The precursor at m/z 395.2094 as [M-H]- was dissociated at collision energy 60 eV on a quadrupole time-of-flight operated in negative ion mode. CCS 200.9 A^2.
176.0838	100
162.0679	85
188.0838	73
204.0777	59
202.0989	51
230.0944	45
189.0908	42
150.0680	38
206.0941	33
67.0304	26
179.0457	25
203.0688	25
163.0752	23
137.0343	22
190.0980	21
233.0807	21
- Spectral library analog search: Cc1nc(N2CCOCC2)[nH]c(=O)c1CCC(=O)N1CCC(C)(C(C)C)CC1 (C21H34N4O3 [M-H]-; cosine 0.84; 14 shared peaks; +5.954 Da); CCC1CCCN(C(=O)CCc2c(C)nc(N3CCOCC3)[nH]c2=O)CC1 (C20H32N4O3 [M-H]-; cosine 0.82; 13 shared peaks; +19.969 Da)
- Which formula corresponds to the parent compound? C22H28N4O3
- Compound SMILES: Cc1nc(N2CCOCC2)[nH]c(=O)c1CCC(=O)N1Cc2ccccc2CC1C
